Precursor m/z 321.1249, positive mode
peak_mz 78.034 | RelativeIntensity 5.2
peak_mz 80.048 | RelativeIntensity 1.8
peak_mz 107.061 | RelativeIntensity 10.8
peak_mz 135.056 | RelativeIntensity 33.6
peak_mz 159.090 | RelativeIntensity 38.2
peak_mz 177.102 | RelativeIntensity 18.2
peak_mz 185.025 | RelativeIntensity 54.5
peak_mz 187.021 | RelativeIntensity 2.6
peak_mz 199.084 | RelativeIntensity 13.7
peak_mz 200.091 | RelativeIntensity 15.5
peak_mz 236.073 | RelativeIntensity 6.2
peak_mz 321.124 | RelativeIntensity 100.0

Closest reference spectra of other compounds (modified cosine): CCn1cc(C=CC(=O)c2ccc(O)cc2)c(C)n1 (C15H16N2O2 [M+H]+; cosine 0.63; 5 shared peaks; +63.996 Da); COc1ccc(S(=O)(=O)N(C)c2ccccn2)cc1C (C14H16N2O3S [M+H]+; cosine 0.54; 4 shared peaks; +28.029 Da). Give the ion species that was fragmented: [M+Na]+. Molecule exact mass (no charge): 298.1351. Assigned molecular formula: C14H22N2O3S. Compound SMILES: CC(C)CS(=O)(=O)CC(=O)n1ccccc1=NC(C)C. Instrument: Bruker timsTOF Pro 2. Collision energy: stepped 20/40/60 eV. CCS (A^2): 177.1.
